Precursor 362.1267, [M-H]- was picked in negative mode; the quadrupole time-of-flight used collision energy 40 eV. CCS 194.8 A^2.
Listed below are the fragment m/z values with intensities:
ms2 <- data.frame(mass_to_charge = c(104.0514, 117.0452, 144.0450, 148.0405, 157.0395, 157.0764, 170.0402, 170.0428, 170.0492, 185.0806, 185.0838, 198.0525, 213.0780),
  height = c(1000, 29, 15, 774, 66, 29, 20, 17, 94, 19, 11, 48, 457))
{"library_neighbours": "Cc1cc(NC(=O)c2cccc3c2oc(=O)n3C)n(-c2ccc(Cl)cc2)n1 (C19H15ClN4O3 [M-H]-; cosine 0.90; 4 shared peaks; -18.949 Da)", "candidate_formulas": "C12H22F4N3O3P (+1.3 ppm), C19H17N5O3 (+2.3 ppm), C11H28Cl2N5O2P (-4.9 ppm), C12H28ClFN3O2PS (+7.5 ppm); 84 CHNOPSFCl formulas within 10 ppm", "formula": "C19H17N5O3", "fragments": "213.0780 C11H9N4O-, 148.0405 C8H6NO2-, 104.0514 C7H6N-", "smiles": "c1(NC(=O)c2cccc3c2oc(=O)n3C)cccc(-c2nnc(C)n2C)c1"}
